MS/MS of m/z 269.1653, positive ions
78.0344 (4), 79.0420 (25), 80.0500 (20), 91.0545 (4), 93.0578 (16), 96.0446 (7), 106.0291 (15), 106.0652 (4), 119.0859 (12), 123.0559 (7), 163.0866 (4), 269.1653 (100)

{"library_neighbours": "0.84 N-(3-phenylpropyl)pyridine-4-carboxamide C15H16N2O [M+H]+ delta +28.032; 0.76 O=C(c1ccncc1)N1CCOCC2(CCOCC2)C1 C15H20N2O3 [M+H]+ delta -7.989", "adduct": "[M+H]+", "candidate_formulas": "C17H20N2O (+1.7 ppm), C7H21FN8S (-5.1 ppm), C12H20F4N2 (+6.6 ppm), C10H17FN8 (+7.5 ppm); 14 CHNOPSFCl formulas within 10 ppm", "formula": "C17H20N2O", "fragments": "163.0866 C9H11N2O+, 123.0559 C6H7N2O+, 119.0859 C9H11+, 106.0291 C6H4NO+, 91.0545 C7H7+, 80.0500 C5H6N+, 79.0420 C5H5N+, 78.0344 C5H4N+", "diagnostic_ions": "91.0545 = benzyl/tropylium", "smiles": "Cc1ccc(CCCNC(=O)c2ccncc2)c(C)c1", "instrument": "Bruker timsTOF Pro 2", "collision_energy": "stepped 20/40/60 eV", "ccs": "166.0"}
